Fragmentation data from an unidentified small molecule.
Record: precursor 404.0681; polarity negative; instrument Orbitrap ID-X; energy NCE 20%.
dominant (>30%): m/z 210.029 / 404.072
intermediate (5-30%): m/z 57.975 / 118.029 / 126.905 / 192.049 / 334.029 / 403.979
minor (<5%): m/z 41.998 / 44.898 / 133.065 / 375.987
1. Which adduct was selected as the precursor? [M-H]-
2. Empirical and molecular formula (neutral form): C19H14F3N3O2S
3. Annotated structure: CC1(C)C(=O)N(c2ccc(C#N)c(C(F)(F)F)c2)C(=S)N1c1ccc(O)cc1
